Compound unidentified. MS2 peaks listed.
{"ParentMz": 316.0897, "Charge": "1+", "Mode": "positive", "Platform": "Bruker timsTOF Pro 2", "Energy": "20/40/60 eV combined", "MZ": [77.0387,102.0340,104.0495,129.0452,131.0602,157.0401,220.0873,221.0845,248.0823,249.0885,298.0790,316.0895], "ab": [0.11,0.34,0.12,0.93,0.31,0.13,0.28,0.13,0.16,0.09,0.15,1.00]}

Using [M+H]+, the arithmetic 316.0897 - 1.0073 gives 315.0824 Da for M.
Of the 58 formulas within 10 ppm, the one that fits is C16H11F2N3O2 (+1.6 ppm, RDBE 12).
Given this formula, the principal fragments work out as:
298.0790 C16H10F2N3O+, loss of water (H2O)
248.0823 C15H10N3O+, loss of CH2F2O
220.0873 C14H10N3+, loss of C2H2F2O2
157.0401 C9H5N2O+, loss of C7H7F2NO
131.0602 C8H7N2+, loss of C8H5F2NO2
129.0452 C8H5N2+, loss of C8H7F2NO2
104.0495 C7H6N+, loss of C9H6F2N2O2
102.0340 C7H4N+, loss of C9H8F2N2O2
77.0387 C6H5+, loss of C10H7F2N3O2; phenyl
Possible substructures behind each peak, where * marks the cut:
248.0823 *c1ccc(NC(=O)c2cnc3ccccc3n2)cc1
157.0401 *C(=O)c1cnc2ccccc2n1
131.0602 *c1cnc2ccccc2n1
129.0452 *c1cnc2ccccc2n1
The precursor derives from N-[4-(difluoromethoxy)phenyl]quinoxaline-2-carboxamide (C16H11F2N3O2), SMILES O=C(Nc1ccc(OC(F)F)cc1)c1cnc2ccccc2n1.
